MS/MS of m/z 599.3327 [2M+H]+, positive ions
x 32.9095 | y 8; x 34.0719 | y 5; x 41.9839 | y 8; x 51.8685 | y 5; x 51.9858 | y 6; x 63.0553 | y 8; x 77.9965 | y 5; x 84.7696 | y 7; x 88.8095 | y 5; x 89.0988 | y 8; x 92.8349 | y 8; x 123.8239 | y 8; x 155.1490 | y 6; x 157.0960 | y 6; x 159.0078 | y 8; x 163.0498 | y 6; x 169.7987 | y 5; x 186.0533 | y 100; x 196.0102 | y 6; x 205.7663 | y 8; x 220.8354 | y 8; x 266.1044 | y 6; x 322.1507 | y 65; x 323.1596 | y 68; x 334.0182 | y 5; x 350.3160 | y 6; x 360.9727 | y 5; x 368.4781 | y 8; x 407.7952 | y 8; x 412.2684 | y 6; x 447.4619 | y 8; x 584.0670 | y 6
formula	C17H21N3O2
fragments	186.0533 C11H8NO2+
smiles	CNC1CCCN(C(=O)Cc2cc3ccccc3[nH]c2=O)C1
instrument	Bruker timsTOF Pro 2
collision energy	60 eV
ccs	221.2
